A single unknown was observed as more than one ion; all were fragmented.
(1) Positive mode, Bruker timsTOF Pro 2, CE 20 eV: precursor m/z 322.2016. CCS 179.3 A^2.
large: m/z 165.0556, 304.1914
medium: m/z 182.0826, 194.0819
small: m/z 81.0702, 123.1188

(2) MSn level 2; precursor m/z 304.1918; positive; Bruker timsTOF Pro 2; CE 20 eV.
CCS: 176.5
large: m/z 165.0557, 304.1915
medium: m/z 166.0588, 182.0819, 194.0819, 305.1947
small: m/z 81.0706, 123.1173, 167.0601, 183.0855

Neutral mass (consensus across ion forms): 321.1943 from 322.2016 as [M+H]+, 321.1951 from 304.1918 as [M+H-H2O]+
FORMULA	C18H27NO4
FRAGMENTS	from the [M+H-H2O]+ precursor, 194.0819 C10H12NO3+, 182.0819 C9H12NO3+, 165.0557 C9H9O3+
SMILES	COc1ccc(OC)c(C(=O)NCC(C)(O)C2CCCCC2)c1
